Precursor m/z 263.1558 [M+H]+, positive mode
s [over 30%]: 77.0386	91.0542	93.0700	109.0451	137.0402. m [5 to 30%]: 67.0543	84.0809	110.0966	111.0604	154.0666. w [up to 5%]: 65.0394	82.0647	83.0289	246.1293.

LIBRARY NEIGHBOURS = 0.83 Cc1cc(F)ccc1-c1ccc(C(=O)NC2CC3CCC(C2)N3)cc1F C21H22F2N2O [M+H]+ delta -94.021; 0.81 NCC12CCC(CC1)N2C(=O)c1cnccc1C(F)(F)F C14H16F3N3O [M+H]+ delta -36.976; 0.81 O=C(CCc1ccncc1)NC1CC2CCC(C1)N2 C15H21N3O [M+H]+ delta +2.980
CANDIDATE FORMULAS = C15H19FN2O (+1.5 ppm), C12H20F2N2O2 (-2.9 ppm), C13H24FO2P (-4.8 ppm), C14H24ClFO (-5.5 ppm), C8H16F2N8 (+7.3 ppm); 10 CHNOPSFCl formulas within 10 ppm
FORMULA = C15H19FN2O
PRECURSOR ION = C15H20FN2O+
FRAGMENTS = 137.0402 C8H6FO+, 109.0451 C7H6F+, 93.0700 C7H9+, 91.0542 C7H7+, 77.0386 C6H5+
DIAGNOSTIC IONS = 109.0451 = fluorobenzyl; 84.0809 = tetrahydropyridinium (piperidine type); 77.0386 = phenyl
GROUPS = amide, secondary amine, benzene ring, piperidine, pyrrolidine, aryl fluoride
SMILES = Cc1ccc(F)cc1C(=O)NC1CC2CCC(C1)N2
INSTRUMENT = Bruker timsTOF Pro 2
COLLISION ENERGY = 40 eV
CCS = 170.5
